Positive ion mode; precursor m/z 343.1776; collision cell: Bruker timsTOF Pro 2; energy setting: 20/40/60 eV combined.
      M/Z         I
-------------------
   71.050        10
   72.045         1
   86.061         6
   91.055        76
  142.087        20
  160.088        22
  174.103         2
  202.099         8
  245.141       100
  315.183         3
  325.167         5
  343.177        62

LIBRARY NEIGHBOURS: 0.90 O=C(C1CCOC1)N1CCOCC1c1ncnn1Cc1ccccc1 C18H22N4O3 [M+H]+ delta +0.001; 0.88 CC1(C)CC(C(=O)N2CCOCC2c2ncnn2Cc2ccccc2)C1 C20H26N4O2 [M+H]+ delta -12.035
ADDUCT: [M+H]+
FORMULA: C18H22N4O3
NEUTRAL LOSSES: H2O (water) to 325.167
SMILES: n1cn(Cc2ccccc2)nc1C1COCCN1C(=O)C1CCCO1
